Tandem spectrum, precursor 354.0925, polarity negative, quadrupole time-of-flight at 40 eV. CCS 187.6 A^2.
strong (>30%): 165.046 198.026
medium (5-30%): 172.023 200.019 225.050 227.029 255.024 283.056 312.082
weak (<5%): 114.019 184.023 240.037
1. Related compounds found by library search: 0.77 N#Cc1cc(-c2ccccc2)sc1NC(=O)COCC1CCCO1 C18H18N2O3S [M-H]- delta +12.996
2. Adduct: [M-H]-
3. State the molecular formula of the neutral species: C18H17N3O3S
4. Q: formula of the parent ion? C18H16N3O3S-
5. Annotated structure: CC(=O)N1CC(OCC(=O)Nc2sc(-c3ccccc3)cc2C#N)C1
6. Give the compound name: 2-[(1-acetylazetidin-3-yl)oxy]-N-(3-cyano-5-phenylthiophen-2-yl)acetamide
